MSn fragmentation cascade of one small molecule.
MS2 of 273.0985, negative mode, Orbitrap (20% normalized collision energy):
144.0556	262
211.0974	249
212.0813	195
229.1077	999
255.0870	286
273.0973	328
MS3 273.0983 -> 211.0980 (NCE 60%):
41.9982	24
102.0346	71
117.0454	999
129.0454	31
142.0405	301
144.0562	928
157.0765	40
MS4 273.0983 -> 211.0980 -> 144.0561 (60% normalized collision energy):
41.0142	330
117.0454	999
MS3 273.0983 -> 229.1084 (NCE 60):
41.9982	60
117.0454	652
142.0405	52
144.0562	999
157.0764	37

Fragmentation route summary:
C13H13N4O3- -(CH2O3)-> C12H11N4- -(C4H5N)-> C8H6N3-
C13H13N4O3- -(CO2)-> C12H13N4O-
1. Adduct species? [M-H]-
2. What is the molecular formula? C13H14N4O3
3. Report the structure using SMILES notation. NC(=O)CCC(Nc1ncnc2ccccc12)C(=O)O
